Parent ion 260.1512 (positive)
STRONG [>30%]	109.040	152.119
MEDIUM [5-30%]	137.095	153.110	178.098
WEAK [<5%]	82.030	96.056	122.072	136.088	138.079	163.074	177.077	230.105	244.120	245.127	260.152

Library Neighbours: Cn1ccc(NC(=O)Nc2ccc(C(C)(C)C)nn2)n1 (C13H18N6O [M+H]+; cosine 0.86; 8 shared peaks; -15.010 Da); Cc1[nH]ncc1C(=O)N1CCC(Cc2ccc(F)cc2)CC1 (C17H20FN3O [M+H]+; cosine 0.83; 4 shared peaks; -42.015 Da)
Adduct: [M+H]+
Neutral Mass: 259.1433
Candidate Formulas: C13H17N5O (+2.4 ppm), C11H22N3O2P (-4.0 ppm), C7H19F2N5O3 (-6.5 ppm), C8H17F4N5 (+7.4 ppm); 8 CHNOPSFCl formulas within 10 ppm
Formula: C13H17N5O
Fragments: 245.127 C12H15N5O+, 244.120 C12H14N5O+, 178.098 C9H12N3O+, 152.119 C8H14N3+, 109.040 C5H5N2O+
Smiles: Cn1cc(C(=O)Nc2cnc(C(C)(C)C)nc2)cn1
Instrument: Bruker timsTOF Pro 2
Collision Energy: 40 eV
Ccs: 167.8
